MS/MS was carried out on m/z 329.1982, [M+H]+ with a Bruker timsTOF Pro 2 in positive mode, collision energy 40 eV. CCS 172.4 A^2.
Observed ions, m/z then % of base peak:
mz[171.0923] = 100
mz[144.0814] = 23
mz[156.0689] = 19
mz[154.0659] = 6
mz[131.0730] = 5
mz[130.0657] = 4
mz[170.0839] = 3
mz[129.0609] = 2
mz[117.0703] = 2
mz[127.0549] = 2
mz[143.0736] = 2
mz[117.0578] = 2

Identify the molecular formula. C18H24N4O2. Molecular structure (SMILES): Cc1ccccc1-n1nccc1CN1CCCC(O)(CC(N)=O)C1.
